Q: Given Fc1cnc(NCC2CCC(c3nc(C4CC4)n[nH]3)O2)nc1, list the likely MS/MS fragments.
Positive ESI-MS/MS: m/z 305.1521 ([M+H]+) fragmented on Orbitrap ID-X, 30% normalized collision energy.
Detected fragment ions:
s (30-100%) at m/z 305.152 [C14H18FN6O+], 196.088 [C9H11FN3O+], 192.113 [C10H14N3O+], 174.103 [C10H12N3+].
m (5-30%) at m/z 287.142 [C14H16FN6+], 152.062 [C7H7FN3+], 148.087 [C8H10N3+], 138.066 [C6H8N3O+].
